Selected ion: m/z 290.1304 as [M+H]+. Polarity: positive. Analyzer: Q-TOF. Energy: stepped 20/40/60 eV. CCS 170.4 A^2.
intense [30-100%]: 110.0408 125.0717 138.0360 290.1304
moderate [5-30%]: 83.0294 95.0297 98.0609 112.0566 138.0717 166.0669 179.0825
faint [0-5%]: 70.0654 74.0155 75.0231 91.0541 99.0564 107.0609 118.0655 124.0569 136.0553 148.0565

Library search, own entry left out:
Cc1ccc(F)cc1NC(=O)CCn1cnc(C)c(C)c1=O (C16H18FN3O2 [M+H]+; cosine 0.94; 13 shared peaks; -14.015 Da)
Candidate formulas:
C17H20ClNO (-0.8 ppm), C15H16FN3O2 (+1.6 ppm), C14H21ClFNO2 (-4.7 ppm), C18H15N3O (+5.6 ppm), C8H13F2N9O (+7.0 ppm); 25 CHNOPSFCl formulas within 10 ppm
What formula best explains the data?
C15H16FN3O2
Report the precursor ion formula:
C15H17FN3O2+
Degrees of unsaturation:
9
Can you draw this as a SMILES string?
c1nc(C)c(C)c(=O)n1CCC(=O)Nc1cccc(F)c1
